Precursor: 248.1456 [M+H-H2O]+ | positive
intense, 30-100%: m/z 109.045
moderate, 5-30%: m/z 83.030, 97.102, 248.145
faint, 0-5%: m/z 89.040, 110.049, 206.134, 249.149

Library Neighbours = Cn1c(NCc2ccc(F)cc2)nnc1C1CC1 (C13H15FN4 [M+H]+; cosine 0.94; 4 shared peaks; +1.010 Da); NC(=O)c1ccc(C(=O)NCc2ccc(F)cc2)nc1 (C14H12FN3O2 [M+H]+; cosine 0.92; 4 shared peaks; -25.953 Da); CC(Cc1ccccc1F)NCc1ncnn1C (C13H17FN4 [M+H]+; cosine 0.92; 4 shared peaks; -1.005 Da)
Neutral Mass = 265.1478
Formula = C15H20FNO2
Fragments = 109.045 C7H6F+, 97.102 C7H13+
Smiles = O=C(CC1(O)CCCCC1)NCc1ccc(F)cc1
Instrument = Bruker timsTOF Pro 2
Collision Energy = stepped 20/40/60 eV
